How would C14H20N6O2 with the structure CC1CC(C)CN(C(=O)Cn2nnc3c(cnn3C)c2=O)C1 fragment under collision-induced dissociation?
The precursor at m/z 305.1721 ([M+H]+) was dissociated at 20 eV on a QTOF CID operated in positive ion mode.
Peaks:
114.1284   1.000 (C7H16N+), 192.0522   0.745 (C7H6N5O2+), 164.0572   0.509 (C6H6N5O+), 305.1726   0.332 (C14H21N6O2+), 109.0402   0.304,
112.1126   0.048 (C7H14N+), 140.1076   0.038 (C8H14NO+), 126.1288   0.023 (C8H16N+)
Ion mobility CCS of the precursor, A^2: 170.4
